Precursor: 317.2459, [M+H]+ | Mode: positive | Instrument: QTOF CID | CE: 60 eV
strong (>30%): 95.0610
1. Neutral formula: C17H28N6
2. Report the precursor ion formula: C17H29N6+
3. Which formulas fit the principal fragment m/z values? 95.0610 C5H7N2+
4. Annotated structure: C1(c2ccnn2C)C(CN(C)Cc2cnn(C)c2)CCCN1C
